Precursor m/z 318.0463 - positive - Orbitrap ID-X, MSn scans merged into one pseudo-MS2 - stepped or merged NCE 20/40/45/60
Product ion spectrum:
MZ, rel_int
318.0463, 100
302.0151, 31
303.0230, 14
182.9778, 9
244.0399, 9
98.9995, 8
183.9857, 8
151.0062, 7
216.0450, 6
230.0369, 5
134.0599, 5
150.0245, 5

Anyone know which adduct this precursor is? [M+H]+
Neutral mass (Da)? 317.0390
Formulas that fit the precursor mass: C15H12ClN3OS (+0.2 ppm), C10H9F2N5O3S (-1.2 ppm), C11H10F2N3O4P (+4.2 ppm); 32 CHNOPSFCl formulas within 5 ppm
Molecular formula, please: C15H12ClN3OS
Functional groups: methoxy, benzene ring, aryl chloride
Which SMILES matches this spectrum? COc1ccccc1-c1n[nH]c(=S)n1-c1ccc(Cl)cc1
Name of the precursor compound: 4-(4-chlorophenyl)-5-(2-methoxyphenyl)-4H-1,2,4-triazole-3-thiol
